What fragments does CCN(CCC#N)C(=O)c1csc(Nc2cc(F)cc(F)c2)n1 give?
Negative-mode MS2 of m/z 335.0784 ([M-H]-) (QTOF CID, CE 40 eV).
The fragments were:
128.031	6	C6H4F2N-
149.982	5
153.027	93
169.988	100
177.027	65
191.008	4	C9H4FN2S-
211.015	35	C9H5F2N2S-
282.052	20	C12H10F2N3OS-
Ion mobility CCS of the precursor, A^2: 172.8
